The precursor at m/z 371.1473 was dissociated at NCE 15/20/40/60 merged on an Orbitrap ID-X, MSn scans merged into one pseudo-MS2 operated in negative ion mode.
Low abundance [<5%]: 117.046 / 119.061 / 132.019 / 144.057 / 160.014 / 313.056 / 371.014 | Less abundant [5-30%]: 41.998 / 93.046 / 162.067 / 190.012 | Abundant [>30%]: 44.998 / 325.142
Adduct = [M+HCOO]-
Formula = C16H18N6O2
Fragments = 325.142 C16H17N6O2-; 162.067 C8H8N3O-; 93.046 C5H5N2-; 41.998 CNO-
Smiles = Cc1ncncc1C(=O)N1CCN(c2ncccc2C(N)=O)CC1
